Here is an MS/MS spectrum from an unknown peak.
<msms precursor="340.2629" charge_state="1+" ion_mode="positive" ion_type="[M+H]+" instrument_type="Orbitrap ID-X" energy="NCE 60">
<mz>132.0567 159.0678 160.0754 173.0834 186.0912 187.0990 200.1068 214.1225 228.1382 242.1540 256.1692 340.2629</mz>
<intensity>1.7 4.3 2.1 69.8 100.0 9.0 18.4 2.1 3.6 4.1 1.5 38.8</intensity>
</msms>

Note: [M+H]+ assumed; M = 340.2629 - 1.0073 = 339.2556 Da.
Searched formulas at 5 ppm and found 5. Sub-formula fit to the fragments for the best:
C13H31F2N7O -0.6 ppm, 3%
C23H33NO -1.7 ppm, 100%
C18H33F4N +2.1 ppm, 0%
C15H35ClFN5 -2.6 ppm, 60%
C16H30FN7 +2.8 ppm, 0%
Of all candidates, C23H33NO explains the product ions best (-1.7 ppm, RDBE 8).
Assign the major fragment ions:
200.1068 C13H14NO+, loss of C10H20
187.0990 C12H13NO+, loss of C11H21
186.0912 C12H12NO+, loss of C11H22
173.0834 C11H11NO+, loss of C12H23
159.0678 C10H9NO+, loss of C13H25
Explained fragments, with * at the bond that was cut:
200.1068 *CCCc1cc(=O)c2ccccc2n1C
187.0990 *CCc1cc(=O)c2ccccc2n1C
186.0912 *CCc1cc(=O)c2ccccc2n1C
173.0834 *Cc1cc(=O)c2ccccc2n1C
The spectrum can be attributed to Evocarpine, C23H33NO, CCCCC=CCCCCCCCc1cc(=O)c2ccccc2n1C.
